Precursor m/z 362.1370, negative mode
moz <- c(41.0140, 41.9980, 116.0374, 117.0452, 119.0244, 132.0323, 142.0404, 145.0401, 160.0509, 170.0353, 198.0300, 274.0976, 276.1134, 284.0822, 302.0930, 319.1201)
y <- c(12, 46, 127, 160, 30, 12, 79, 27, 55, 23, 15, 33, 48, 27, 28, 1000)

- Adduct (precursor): [M-H]-
- Possible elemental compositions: C18H17N7O2 (-0.3 ppm), C14H28ClF2NO3S (-1.0 ppm), C23H22FNS (-3.9 ppm); 41 CHNOPSFCl formulas within 5 ppm
- Which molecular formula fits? C18H17N7O2
- Proposed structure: NC(=O)C1Cc2ccccc2CN1C(=O)c1cccc(-n2nnnc2N)c1
- Instrument: Orbitrap ID-X
- Which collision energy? merged NCE 15/20/60
